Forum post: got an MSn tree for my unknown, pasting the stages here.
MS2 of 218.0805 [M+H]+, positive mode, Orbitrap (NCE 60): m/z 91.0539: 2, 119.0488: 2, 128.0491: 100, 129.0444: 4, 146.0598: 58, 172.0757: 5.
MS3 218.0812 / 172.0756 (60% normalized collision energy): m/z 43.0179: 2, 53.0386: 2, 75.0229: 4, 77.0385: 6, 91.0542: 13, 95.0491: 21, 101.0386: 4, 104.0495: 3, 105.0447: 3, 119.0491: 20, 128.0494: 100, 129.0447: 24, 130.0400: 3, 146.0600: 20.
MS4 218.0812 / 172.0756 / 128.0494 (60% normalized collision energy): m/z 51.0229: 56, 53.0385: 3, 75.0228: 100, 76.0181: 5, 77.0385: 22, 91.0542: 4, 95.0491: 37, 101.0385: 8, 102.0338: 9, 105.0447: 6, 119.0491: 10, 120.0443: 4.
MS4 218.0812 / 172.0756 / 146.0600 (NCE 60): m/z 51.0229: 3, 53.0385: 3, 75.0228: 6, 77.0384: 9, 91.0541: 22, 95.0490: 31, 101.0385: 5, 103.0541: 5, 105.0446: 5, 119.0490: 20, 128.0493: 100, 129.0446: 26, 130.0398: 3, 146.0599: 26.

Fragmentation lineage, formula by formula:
C12H12NO3+, minus CH2O2 gives C11H10NO+, minus C2H4O gives C9H6N+
C12H12NO3+, minus CH2O2 gives C11H10NO+, minus C2H2 gives C9H8NO+
1. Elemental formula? C12H11NO3
2. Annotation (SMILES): CC(C(=O)O)n1ccc2ccccc2c1=O
